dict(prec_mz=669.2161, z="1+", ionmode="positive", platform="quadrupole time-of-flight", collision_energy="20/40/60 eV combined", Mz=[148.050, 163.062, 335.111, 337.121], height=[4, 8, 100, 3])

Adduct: [2M+H]+
Neutral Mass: 334.1041
Formula: C16H13F3N4O
Precursor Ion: C32H27F6N8O2+
Fragments: 335.111 C16H14F3N4O+; 163.062 C7H7N4O+; 148.050 C7H6N3O+
Rdbe: 11
Groups: amide; benzene ring; pyridine; trifluoromethyl
Smiles: CC(NC(=O)c1ccc2nncn2c1)c1cccc(C(F)(F)F)c1
Name: N-{1-[3-(trifluoromethyl)phenyl]ethyl}-[1,2,4]triazolo[4,3-a]pyridine-6-carboxamide
